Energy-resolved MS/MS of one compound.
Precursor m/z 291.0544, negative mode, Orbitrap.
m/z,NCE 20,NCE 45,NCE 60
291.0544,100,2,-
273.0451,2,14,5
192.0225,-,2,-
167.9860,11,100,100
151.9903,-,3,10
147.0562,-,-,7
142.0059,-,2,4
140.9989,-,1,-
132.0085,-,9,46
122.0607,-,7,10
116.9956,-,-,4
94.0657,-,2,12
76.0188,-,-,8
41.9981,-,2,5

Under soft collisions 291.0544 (C14H12ClN2O3-) leads; under hard collisions 167.9860 (C7H3ClNO2-) leads.
{"adduct": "[M-H]-", "formula": "C14H13ClN2O3", "smiles": "c1cc(NC(=O)c2cc(CC)[nH]c(=O)c2)c(O)cc1Cl"}
